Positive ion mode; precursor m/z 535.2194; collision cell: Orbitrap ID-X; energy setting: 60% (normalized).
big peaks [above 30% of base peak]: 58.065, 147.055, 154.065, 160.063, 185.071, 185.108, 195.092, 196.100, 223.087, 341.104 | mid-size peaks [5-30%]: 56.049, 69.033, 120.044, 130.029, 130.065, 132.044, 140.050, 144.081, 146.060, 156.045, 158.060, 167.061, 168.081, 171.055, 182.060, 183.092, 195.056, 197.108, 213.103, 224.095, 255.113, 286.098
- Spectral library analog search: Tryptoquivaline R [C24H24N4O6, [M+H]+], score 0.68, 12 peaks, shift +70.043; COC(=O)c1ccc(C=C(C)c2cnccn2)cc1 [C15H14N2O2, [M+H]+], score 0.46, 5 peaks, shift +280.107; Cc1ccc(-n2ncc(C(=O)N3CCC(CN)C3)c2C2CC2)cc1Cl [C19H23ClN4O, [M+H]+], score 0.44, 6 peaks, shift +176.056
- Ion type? [M+H]+
- Write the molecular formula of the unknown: C28H30N4O7
- Which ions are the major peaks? 223.087 C14H11N2O+; 185.108 C12H13N2+; 185.071 C11H9N2O+; 147.055 C8H7N2O+; 58.065 C3H8N+
- Chemical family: Organic acids and derivatives > Carboxylic acids and derivatives > Amino acids, peptides, and analogues
- Which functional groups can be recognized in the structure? ester, lactam, methoxy, benzene ring, pyrimidine
- Annotated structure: O(C(=O)C(C)C)C1(CC(C(=O)OC)n2cnc3ccccc3c2=O)c2ccccc2N2C(=O)C(C)(C)N(O)C21
